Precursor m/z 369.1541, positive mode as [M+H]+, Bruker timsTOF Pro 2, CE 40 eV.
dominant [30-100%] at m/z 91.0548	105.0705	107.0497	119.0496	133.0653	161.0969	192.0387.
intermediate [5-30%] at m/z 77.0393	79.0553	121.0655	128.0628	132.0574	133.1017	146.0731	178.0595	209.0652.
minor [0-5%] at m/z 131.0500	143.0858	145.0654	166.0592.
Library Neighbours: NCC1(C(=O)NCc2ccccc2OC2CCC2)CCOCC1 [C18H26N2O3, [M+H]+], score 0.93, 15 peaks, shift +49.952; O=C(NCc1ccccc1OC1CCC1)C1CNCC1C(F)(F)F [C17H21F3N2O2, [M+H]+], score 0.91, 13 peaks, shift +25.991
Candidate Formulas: C17H19F3N4O2 (+2.2 ppm), C20H18F2N4O (+5.3 ppm), C16H29FO4S2 (-6.3 ppm); 88 CHNOPSFCl formulas within 10 ppm
Formula: C17H19F3N4O2
Fragments: 209.0652 C6H8F3N4O+; 192.0387 C6H5F3N3O+; 166.0592 C5H7F3N3+; 133.1017 C10H13+; 133.0653 C9H9O+; 119.0496 C8H7O+; 107.0497 C7H7O+; 91.0548 C7H7+
Name: 1-[(2-cyclobutoxyphenyl)methyl]-3-[1-(2,2,2-trifluoroethyl)-1H-pyrazol-3-yl]urea
Smiles: O=C(NCc1ccccc1OC1CCC1)Nc1ccn(CC(F)(F)F)n1
